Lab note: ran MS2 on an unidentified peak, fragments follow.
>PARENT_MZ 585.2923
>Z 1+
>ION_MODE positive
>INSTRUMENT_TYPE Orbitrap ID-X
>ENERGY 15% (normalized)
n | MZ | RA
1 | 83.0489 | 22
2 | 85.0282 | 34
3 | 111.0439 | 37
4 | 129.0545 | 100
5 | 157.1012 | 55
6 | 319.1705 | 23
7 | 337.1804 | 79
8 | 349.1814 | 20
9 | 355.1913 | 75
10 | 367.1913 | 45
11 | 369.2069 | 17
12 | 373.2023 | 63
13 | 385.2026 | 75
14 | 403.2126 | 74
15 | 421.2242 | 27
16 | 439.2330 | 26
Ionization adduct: [M+H]+. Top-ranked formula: C29H44O12. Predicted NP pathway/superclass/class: Terpenoids / Steroids. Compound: ouabain. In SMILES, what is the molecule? CC1OC(OC2CC(O)C3(CO)C4C(O)CC5(C)C(C6=CC(=O)OC6)CCC5(O)C4CCC3(O)C2)C(O)C(O)C1O.
